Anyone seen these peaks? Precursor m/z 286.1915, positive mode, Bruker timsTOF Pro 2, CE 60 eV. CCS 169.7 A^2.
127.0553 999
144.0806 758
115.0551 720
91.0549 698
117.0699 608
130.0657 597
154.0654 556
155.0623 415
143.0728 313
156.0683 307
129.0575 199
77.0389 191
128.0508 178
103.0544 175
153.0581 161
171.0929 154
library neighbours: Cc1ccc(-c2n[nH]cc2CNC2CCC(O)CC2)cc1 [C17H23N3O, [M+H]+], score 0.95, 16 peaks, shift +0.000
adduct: [M+H]+
candidate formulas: C17H23N3O (+0.4 ppm), C7H21F2N9O (+1.8 ppm), C11H25F2N3O3 (-7.6 ppm); 10 CHNOPSFCl formulas within 10 ppm
formula: C17H23N3O
diagnostic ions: 77.0389 = phenyl
rdbe: 8
smiles: Cc1cccc(-c2[nH]ncc2CNC2CCC(O)CC2)c1
